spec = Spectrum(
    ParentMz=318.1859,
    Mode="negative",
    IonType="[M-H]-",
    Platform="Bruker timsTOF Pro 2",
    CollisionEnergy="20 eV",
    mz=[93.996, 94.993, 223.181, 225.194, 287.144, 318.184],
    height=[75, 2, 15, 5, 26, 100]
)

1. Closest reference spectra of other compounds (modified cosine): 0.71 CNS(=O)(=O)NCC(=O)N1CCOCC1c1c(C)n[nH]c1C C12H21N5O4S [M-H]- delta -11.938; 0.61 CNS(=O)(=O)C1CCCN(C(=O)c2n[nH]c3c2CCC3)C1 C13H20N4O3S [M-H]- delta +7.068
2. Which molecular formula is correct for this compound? C14H29N3O3S
3. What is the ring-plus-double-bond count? 2
4. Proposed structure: CCC(C)(C)C1CCC(NC(=O)CNS(=O)(=O)NC)CC1
